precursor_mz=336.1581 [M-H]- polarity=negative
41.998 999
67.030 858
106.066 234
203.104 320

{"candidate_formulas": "C17H19N7O (+0.8 ppm), C9H20F5N7O (+1.3 ppm), C16H23N3O5 (+4.8 ppm); 19 CHNOPSFCl formulas within 5 ppm", "formula": "C17H19N7O", "precursor_ion": "C17H18N7O-", "fragments": "106.066 C7H8N-; 67.030 C3H3N2-; 41.998 CNO-", "smiles": "Cc1ccc(NC(=O)NCCNc2ccc(-n3cccn3)nn2)cc1", "instrument": "Orbitrap ID-X", "collision_energy": "NCE 60"}
